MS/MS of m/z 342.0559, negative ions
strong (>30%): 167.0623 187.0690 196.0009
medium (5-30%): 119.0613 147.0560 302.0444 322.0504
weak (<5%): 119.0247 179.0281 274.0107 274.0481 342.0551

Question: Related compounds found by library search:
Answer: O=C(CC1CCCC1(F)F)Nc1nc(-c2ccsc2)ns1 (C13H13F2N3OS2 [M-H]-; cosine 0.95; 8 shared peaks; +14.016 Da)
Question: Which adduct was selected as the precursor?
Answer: [M-H]-
Question: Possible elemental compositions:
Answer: C12H16ClF2NO6 (-0.7 ppm), C14H15F2N3OS2 (+2.1 ppm), C18H15Cl2N3 (-3.3 ppm), C11H20Cl2N3O3P (+3.6 ppm), C16H14ClN5S (-7.8 ppm); 97 CHNOPSFCl formulas within 10 ppm
Question: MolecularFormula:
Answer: C14H15F2N3OS2
Question: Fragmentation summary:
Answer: 322.0504 C14H13FN3OS2-, 302.0444 C14H12N3OS2-, 274.0107 C12H8N3OS2-, 196.0009 C7H6N3S2-
Question: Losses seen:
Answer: FH (hydrogen fluoride) to 322.0504
Question: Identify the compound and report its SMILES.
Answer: n1c(-c2sccc2C)nsc1NC(=O)CC1CCCC1(F)F
Question: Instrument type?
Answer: Bruker timsTOF Pro 2
Question: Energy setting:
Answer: 40 eV
Question: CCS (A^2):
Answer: 181.5
